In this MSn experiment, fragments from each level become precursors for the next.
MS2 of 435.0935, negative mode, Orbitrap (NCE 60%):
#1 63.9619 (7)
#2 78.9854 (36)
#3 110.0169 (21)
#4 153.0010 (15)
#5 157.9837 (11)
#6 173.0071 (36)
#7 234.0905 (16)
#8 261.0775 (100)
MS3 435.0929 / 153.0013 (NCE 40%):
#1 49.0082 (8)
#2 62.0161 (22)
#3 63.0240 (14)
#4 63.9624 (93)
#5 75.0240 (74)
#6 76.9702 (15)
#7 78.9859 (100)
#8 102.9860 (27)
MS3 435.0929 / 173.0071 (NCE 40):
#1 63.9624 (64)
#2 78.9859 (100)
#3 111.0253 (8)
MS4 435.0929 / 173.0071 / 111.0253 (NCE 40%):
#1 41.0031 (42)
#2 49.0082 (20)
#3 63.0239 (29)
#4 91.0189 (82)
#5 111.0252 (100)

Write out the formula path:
C22H16FN4O3S-, minus C15H11FN4O gives C7H5O2S-
What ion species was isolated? [M-H]-. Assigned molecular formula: C22H17FN4O3S. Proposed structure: CS(=O)(=O)c1ccc(F)c(C(=O)Nc2ccc(-c3nc(-c4ccccc4)n[nH]3)cc2)c1.
